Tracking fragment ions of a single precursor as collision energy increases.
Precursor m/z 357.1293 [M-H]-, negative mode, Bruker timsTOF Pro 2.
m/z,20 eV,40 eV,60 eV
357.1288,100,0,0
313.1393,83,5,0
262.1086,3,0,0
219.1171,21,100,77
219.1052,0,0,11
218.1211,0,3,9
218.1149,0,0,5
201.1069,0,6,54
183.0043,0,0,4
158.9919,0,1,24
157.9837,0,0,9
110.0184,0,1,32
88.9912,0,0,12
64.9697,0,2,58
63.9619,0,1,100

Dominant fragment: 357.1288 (C16H22FN2O4S-) at low energy, 63.9619 (O2S-) at high energy.
- Assign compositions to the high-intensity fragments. 313.1393 C15H22FN2O2S-, 219.1171 C9H19N2O2S-, 201.1069 C9H17N2OS-, 158.9919 C6H4FO2S-, 110.0184 C6H3FO-, 64.9697 HO2S-, 63.9619 O2S-
- Molecular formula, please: C16H23FN2O4S
- Canonical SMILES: CC1(C)CCCN(CCNS(=O)(=O)c2cc(F)cc(C(=O)O)c2)C1
